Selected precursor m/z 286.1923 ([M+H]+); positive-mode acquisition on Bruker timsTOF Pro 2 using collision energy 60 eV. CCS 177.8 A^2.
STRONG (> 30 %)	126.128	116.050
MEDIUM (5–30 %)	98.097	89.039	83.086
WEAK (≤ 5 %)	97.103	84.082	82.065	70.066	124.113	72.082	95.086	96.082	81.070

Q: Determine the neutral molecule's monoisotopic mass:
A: 285.1841
Q: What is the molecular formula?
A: C17H23N3O
Q: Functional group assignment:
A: amide; tertiary amine; nitrile; benzene ring; piperidine
Q: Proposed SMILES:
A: CC1CCC(C)N(CC(=O)NCc2ccc(C#N)cc2)C1
Q: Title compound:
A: N-[(4-cyanophenyl)methyl]-2-(2,5-dimethylpiperidin-1-yl)acetamide
